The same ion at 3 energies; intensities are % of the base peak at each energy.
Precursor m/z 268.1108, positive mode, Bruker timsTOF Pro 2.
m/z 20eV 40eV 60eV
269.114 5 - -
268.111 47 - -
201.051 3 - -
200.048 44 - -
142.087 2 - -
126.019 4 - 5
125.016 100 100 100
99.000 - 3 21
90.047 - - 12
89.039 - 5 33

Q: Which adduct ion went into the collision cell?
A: [M+H]+
Q: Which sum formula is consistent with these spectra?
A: C14H18ClNO2
Q: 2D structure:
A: Clc1ccccc1CN(CC(=O)O)C1CCCC1
